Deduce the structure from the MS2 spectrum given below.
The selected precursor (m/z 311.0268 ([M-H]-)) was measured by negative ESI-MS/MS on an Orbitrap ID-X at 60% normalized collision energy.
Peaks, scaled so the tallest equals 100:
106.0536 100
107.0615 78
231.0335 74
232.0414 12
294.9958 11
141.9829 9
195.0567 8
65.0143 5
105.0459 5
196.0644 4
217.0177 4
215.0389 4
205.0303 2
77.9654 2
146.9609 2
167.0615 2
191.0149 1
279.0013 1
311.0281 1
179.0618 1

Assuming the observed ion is [M-H]-, M is 311.0268 + 1.0073 = 312.0341 Da.
Accurate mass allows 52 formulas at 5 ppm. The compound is C13H13ClN2O3S (+1.7 ppm, 8 rings plus double bonds).
Explaining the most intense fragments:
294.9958 C12H8ClN2O3S-, loss of CH4
107.0615 C6H7N2-, loss of C7H5ClO3S
106.0536 C6H6N2-, loss of C7H6ClO3S
105.0459 C6H5N2-, loss of C7H7ClO3S
Substructure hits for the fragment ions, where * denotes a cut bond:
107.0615 *Nc1ccnc(C)c1
106.0536 *Nc1ccnc(C)c1
105.0459 *Nc1ccnc(C)c1
Candidate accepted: N(c1ccnc(C)c1)S(=O)(=O)c1cc(Cl)ccc1OC, C13H13ClN2O3S.
